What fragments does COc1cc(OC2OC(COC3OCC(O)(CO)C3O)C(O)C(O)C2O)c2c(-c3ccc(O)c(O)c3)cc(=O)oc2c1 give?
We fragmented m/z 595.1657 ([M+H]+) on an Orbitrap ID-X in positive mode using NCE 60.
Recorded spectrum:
strong (>30%): 301.071
medium (5-30%): 137.024 167.034 203.034
weak (<5%): 221.045 245.081 257.081 183.081 211.076
